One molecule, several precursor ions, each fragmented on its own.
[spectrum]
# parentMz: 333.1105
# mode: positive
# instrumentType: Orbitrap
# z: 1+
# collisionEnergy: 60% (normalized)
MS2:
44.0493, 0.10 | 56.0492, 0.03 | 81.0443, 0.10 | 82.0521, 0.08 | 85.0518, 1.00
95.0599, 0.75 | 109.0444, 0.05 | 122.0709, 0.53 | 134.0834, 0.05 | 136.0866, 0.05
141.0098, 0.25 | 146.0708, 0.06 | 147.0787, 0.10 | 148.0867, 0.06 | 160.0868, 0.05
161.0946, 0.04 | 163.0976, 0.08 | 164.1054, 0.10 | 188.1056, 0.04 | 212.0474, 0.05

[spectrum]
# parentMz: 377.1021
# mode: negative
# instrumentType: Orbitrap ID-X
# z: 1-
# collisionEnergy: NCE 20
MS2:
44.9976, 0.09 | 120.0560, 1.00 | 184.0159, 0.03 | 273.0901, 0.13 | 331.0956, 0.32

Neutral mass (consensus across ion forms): 332.1032 from 333.1105 as [M+H]+; 332.1039 from 377.1021 as [M+HCOO]-
Formula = C16H17ClN4O2
Fragments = from the [M+HCOO]- precursor, 331.0956 C16H16ClN4O2-
Smiles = Cc1cc2n(CCNC(=O)COc3ccc(Cl)cc3)ccn2n1
